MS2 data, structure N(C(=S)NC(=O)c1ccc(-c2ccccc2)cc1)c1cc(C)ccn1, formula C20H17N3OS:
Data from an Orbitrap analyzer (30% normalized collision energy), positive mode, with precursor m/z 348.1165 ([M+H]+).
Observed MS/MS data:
mid-size peaks (5-30%): 181.0646 198.0913 | big peaks (>30%): 151.0321
